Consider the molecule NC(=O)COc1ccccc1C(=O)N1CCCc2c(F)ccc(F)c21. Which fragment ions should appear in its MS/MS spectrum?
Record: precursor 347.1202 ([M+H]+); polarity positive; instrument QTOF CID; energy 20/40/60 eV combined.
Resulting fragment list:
Mass;Rel. Int.
121.030;1.000
178.051;0.459
150.056;0.197
93.034;0.057
Collision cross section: 172.0
